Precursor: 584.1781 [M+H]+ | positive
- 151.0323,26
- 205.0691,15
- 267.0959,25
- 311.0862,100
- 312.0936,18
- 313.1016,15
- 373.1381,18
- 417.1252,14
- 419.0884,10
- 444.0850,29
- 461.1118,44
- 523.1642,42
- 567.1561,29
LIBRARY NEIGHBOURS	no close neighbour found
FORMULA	C31H29N5O3S2
FRAGMENTS	523.1642 C30H27N4OS2+, 461.1118 C24H21N4O2S2+, 444.0850 C24H18N3O2S2+
RDBE	20
SMILES	NCc1ccc(OCCCc2sc(-c3ccc4c(c3)C(=NNc3nc5ccccc5s3)CCC4)nc2C(=O)O)cc1
INSTRUMENT	Orbitrap ID-X
COLLISION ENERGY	NCE 30%
